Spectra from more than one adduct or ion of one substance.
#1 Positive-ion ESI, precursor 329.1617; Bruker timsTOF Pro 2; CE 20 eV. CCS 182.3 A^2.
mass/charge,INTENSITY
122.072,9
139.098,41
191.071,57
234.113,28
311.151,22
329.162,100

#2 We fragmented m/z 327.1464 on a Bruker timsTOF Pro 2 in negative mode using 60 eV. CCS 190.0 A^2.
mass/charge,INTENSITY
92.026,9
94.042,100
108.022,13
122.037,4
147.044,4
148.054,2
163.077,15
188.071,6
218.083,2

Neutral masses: 328.1544 from 329.1617 as [M+H]+; 328.1537 from 327.1464 as [M-H]-.
Formula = C17H20N4O3
Fragments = from the [M+H]+ precursor, 311.151 C17H19N4O2+, 234.113 C13H16NO3+, 191.071 C11H11O3+, 139.098 C6H11N4+, 122.072 C6H8N3+
Smiles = CC1(C)Cc2ccc(C(=O)NCCNc3ncccn3)c(O)c2O1
